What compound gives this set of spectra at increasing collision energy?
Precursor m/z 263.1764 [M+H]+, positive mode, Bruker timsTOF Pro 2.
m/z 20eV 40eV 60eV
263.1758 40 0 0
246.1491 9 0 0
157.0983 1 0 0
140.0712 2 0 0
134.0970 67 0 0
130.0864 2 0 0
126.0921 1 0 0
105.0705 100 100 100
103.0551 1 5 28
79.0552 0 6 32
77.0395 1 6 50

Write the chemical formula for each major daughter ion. 134.0970 C9H12N+, 105.0705 C8H9+, 103.0551 C8H7+, 79.0552 C6H7+, 77.0395 C6H5+. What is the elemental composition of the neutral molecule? C15H22N2O2. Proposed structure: Cc1ccccc1CNCC1(C(N)=O)CCOCC1. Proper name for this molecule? 4-({[(2-methylphenyl)methyl]amino}methyl)oxane-4-carboxamide.
